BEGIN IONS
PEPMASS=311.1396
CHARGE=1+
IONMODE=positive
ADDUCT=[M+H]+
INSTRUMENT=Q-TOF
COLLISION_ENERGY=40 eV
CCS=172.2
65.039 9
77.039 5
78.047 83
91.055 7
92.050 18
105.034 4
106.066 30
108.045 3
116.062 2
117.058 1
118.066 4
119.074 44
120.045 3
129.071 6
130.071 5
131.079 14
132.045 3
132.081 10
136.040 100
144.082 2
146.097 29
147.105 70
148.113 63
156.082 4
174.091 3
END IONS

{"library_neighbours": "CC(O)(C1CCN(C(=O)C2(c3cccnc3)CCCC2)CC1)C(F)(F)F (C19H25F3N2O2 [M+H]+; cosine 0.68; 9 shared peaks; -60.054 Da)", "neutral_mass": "310.1317", "formula": "C18H18N2O3", "groups": "amide; nitro; benzene ring", "smiles": "O=C(Cc1ccccc1[N+](=O)[O-])Nc1cccc2c1CCCC2"}
